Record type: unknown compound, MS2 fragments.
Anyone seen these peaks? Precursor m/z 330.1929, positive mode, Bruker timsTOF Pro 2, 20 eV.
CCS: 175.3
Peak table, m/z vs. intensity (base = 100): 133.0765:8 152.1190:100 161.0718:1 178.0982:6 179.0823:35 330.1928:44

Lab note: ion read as [M+H]+, so M = 330.1929 - 1.0073 = 329.1856 Da.
Of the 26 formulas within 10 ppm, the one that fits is C17H23N5O2 (+1.4 ppm, RDBE 9).
Main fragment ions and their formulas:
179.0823 C9H11N2O2+, loss of C8H13N3
178.0982 C9H12N3O+, loss of C8H12N2O
152.1190 C8H14N3+, loss of C9H10N2O2
133.0765 C8H9N2+, loss of C9H15N3O2
Everything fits 4-methyl-1-{1-[3-(oxan-4-yl)-1H-pyrazole-4-carbonyl]pyrrolidin-3-yl}-1H-pyrazole, C17H23N5O2, SMILES n1[nH]cc(C(=O)N2CCC(n3cc(C)cn3)C2)c1C1CCOCC1.
